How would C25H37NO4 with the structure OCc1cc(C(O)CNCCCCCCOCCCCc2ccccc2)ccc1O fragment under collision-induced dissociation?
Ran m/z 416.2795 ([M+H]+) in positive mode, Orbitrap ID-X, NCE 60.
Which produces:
55.0539	22
91.0538	100
105.0694	11
121.0644	8
133.0644	17
135.0800	10
147.0674	4
148.0752	8
